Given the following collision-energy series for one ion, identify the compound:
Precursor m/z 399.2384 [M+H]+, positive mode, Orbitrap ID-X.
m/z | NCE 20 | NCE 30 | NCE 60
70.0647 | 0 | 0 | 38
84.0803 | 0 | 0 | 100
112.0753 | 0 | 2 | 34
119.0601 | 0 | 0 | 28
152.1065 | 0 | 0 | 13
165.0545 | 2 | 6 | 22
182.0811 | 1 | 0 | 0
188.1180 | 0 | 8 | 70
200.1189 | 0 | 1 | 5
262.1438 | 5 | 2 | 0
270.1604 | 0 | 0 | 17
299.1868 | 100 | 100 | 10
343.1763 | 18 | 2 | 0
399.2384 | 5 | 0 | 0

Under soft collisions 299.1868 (C17H23N4O+) leads; under hard collisions 84.0803 (C5H10N+) leads.
FORMULA	C22H30N4O3
SMILES	CC(C)(C)OC(=O)N1CCCC(C(=O)N2CCC(n3cnc4ccccc43)C2)C1
